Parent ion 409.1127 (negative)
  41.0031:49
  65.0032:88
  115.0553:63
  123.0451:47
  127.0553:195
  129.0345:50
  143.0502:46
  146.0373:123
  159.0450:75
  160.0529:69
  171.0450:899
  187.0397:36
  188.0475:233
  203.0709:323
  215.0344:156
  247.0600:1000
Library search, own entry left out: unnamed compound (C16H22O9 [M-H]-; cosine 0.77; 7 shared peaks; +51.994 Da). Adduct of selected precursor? [M-H]-. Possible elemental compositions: C20H23FO6S (+0.1 ppm), C13H18ClF3N8O2 (+1.6 ppm), C18H23ClF4N2S (-1.7 ppm), C12H26F3N4O2PS2 (+3.1 ppm), C19H22O10 (-3.2 ppm); 110 CHNOPSFCl formulas within 5 ppm. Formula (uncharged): C19H22O10. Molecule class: Organooxygen compounds / Carbohydrates and carbohydrate conjugates. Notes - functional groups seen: phenol, alcohol, methoxy, glycoside, benzene ring. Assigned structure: COc1cc(-c2c(C)cc(O)cc2OC2OC(CO)C(O)C(O)C2O)oc(=O)c1. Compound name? Aloenin. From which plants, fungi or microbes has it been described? Aloe arborescens, Aloe vera, Aloe nyeriensis and 21 more. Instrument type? Orbitrap ID-X, MSn scans merged into one pseudo-MS2. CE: merged NCE 15/20/40/60.
